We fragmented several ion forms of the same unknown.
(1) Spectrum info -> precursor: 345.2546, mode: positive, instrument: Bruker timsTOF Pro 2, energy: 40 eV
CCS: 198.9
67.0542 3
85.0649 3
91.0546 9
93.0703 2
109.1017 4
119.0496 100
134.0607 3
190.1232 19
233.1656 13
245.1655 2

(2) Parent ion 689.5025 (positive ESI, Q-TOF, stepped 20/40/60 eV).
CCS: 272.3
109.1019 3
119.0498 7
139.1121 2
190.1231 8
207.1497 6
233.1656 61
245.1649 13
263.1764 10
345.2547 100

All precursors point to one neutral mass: 344.2473 from 345.2546 as [M+H]+, 344.2476 from 689.5025 as [2M+H]+.
1. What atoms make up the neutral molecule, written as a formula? C21H32N2O2
2. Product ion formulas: from the [M+H]+ precursor, 233.1656 C14H21N2O+, 190.1232 C12H16NO+, 119.0496 C8H7O+, 109.1017 C8H13+, 91.0546 C7H7+
3. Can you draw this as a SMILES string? CCC(C)NC(=O)c1cccc(CNC2CCOC3(CCCC3)C2)c1
